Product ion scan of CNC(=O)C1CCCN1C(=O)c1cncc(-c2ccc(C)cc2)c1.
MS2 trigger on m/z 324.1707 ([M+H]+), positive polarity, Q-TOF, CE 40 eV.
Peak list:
141.070 (6%)
153.058 (2%)
167.074 (15%)
168.081 (100%)
196.076 (69%)
Ion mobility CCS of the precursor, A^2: 185.1
